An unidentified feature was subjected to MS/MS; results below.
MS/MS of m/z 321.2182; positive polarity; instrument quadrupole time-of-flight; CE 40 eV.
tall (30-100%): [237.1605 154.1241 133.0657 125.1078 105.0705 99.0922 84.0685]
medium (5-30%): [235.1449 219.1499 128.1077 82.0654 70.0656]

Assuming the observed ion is [M+H]+, M is 321.2182 - 1.0073 = 320.2109 Da.
Within 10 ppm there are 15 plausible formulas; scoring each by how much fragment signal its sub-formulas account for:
C11H28N8OS +0.8 ppm, 71%
C18H28N2O3 +2.9 ppm, 100%
C13H29ClN6O +5.6 ppm, 71%
C12H29N6O2P +6.1 ppm, 74%
C11H25FN8O2 +7.7 ppm, 74%
Scoring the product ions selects C18H28N2O3 (mass error +2.9 ppm, RDBE 6).
So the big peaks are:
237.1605 C13H21N2O2+, loss of C5H8O
235.1449 C13H19N2O2+, loss of C5H10O
154.1241 C9H16NO+, loss of C9H13NO2
133.0657 C9H9O+, loss of C9H20N2O2
128.1077 C7H14NO+, loss of C11H15NO2
125.1078 C7H13N2+, loss of C11H16O3
105.0705 C8H9+, loss of C10H20N2O3
99.0922 C5H11N2+, loss of C13H18O3
84.0685 C4H8N2+, loss of C14H21O3
Cleaved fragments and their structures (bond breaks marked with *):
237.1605 *N1CCN(CC(O)COc2ccccc2)CC1
235.1449 *N1CCN(CC(O)COc2ccccc2)CC1
154.1241 *CCN(CC*)C(=O)C(C)(C)C
133.0657 *CC(*)COc1ccccc1
Hence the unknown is CC(C)(C)C(=O)N1CCN(CC(O)COc2ccccc2)CC1, corresponding to C18H28N2O3.
